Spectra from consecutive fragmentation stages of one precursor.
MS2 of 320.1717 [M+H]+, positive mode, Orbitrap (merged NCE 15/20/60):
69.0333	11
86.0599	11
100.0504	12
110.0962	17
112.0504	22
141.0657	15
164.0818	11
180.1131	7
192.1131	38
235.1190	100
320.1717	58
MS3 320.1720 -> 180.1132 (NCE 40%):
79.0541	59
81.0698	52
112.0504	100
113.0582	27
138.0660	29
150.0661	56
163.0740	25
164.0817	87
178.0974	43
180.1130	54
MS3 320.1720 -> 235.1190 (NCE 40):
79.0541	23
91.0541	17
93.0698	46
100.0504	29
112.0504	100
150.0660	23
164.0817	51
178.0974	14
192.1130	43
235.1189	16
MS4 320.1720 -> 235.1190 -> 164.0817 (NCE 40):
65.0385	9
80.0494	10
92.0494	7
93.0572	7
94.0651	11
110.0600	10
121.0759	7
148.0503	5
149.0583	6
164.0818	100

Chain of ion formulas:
C15H22N5O3+ -(C6H8N2O2)-> C9H14N3O+
C15H22N5O3+ -(C4H7NO)-> C11H15N4O2+ -(C3H5NO)-> C8H10N3O+
Formula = C15H21N5O3
Name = 3-[3-cyclopropyl-1-(2-oxopyrrolidine-1-carbonyl)pyrrolidin-2-yl]-4-methyl-4,5-dihydro-1H-1,2,4-triazol-5-one
Smiles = C1CN(C(=O)N2CCCC2=O)C(c2n[nH]c(=O)n2C)C1C1CC1
